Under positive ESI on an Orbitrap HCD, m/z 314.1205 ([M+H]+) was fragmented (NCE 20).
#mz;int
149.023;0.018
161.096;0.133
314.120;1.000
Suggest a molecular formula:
C18H19NO2S
Groups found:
benzene ring; thiophene
Proposed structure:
Cc1sc2nc(-c3ccc(C(C)(C)C)cc3)oc(=O)c2c1C
